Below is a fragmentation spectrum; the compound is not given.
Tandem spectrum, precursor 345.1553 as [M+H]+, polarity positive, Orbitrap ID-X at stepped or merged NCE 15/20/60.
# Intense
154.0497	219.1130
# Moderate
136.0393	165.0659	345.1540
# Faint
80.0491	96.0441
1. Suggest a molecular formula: C17H20N4O4
2. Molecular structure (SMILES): COc1nccnc1OC1CCCN(C(=O)c2cccn(C)c2=O)C1
